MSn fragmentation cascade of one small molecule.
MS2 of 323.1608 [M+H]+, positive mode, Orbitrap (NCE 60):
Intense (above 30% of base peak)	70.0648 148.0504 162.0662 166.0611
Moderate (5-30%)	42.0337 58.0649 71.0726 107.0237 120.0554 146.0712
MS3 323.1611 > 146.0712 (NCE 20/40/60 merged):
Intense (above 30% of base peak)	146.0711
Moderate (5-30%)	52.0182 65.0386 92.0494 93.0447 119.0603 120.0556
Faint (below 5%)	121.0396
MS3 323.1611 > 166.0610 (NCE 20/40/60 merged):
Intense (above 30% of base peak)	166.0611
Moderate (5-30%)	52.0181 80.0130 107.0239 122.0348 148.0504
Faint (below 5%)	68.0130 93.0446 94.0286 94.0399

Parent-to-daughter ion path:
C17H19N6O+ -(C9H11N3O)-> C8H8N3+
Formula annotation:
C17H18N6O
Molecular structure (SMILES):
CN1CCN(c2ncncc2-c2nc(-c3ccccc3)no2)CC1
